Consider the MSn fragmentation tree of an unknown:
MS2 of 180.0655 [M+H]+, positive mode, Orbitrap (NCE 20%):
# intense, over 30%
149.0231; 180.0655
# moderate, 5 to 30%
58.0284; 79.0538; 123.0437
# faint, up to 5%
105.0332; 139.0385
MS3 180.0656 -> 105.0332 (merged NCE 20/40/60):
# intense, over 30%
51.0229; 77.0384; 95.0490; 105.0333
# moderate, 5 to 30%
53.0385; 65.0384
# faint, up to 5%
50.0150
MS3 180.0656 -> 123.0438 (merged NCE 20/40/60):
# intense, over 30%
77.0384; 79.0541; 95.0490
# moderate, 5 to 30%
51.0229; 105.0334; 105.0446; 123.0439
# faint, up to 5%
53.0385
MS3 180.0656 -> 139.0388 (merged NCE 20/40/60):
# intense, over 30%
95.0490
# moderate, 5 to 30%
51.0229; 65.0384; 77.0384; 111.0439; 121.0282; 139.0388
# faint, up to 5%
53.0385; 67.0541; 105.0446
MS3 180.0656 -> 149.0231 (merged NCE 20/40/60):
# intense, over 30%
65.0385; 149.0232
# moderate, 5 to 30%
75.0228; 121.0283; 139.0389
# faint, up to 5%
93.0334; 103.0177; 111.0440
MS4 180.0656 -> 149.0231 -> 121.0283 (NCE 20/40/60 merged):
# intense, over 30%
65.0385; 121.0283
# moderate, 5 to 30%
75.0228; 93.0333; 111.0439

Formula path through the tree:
C9H10NO3+ -(C2H5NO2)-> C7H5O+
C9H10NO3+ -(C2H3NO)-> C7H7O2+
C9H10NO3+ -(C2H3N)-> C7H7O3+
C9H10NO3+ -(CH5N)-> C8H5O3+ -(CO)-> C7H5O2+
Formula: C9H9NO3
Smiles: CNC(=O)c1cccc(C(=O)O)c1
Name: 3-(methylcarbamoyl)benzoic Acid
